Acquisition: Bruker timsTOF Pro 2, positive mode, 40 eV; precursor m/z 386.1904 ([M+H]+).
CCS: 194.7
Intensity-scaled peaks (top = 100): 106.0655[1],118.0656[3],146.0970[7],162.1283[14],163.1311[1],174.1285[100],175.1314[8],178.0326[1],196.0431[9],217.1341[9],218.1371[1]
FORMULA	C21H27N3O2S
SMILES	O=C(NCc1ccccc1N1CCCCC1)N1CCOC(c2ccsc2)C1
